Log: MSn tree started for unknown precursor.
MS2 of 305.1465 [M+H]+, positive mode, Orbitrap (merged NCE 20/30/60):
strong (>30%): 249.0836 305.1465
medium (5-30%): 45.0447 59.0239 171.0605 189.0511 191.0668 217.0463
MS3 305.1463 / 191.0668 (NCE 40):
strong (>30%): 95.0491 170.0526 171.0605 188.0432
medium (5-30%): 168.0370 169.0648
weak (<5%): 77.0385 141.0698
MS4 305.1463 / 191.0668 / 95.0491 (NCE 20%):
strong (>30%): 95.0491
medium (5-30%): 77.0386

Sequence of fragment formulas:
C17H19F2N2O+, minus C5H10N2O gives C12H9F2+
Question: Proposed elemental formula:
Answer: C17H18F2N2O
Question: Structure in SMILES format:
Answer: CCCCNNC(=O)c1ccc(-c2cccc(F)c2F)cc1
